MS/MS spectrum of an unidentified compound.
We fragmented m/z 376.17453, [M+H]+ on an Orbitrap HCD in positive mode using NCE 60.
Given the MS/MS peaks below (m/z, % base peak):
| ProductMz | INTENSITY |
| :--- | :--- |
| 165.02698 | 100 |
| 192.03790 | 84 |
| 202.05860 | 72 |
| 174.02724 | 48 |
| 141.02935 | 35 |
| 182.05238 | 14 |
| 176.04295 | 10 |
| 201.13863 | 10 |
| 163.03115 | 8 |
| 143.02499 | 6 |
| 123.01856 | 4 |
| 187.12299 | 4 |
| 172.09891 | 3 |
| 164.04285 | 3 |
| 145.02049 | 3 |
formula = C19H20F3N5
smiles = CC(C)(C)c1nc2ccccc2n1C1CN(c2nccc(C(F)(F)F)n2)C1
